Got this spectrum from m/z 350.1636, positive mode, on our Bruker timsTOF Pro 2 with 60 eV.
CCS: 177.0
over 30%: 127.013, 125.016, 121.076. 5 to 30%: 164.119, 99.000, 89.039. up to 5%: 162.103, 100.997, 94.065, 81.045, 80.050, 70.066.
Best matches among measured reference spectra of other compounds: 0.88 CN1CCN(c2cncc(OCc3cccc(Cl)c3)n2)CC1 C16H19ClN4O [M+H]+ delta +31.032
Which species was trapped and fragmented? [M+H]+
Monoisotopic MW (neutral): 349.1557
Give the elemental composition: C18H24ClN3O2
Key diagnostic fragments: 125.016 = chlorobenzyl
Q: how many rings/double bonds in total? 8
Identify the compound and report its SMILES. OC(COCc1ccc(Cl)cc1)CN1CCC(c2ccn[nH]2)CC1
